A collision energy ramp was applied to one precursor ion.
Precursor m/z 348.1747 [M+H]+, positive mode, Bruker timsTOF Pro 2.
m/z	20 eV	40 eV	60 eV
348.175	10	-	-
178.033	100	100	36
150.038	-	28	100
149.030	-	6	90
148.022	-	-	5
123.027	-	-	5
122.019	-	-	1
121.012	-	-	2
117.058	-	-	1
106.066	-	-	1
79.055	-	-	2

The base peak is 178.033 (C9H8NOS+) when the collision energy is low and 150.038 (C8H8NS+) when it is high.
1. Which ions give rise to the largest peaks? 178.033 C9H8NOS+, 150.038 C8H8NS+, 149.030 C8H7NS+
2. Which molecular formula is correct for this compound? C18H25N3O2S
3. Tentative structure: Cn1c(=O)sc2cc(CNCCC(=O)NC3CCCCC3)ccc21
